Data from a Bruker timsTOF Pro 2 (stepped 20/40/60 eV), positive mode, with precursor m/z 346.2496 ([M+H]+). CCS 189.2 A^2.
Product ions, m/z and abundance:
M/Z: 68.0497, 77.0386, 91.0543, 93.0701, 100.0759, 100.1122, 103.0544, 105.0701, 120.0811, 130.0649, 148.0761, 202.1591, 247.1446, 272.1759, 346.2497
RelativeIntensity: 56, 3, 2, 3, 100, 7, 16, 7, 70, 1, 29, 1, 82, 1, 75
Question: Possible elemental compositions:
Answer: C17H32FN3O3 (-1.3 ppm), C20H31N3O2 (+2.0 ppm), C13H28FN9O (+6.5 ppm), C18H30F3N3 (+9.1 ppm); 15 CHNOPSFCl formulas within 10 ppm
Question: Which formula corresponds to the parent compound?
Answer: C20H31N3O2
Question: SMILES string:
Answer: COC1CNC(C(=O)NCC(c2ccccc2)N2CCC(C)CC2)C1
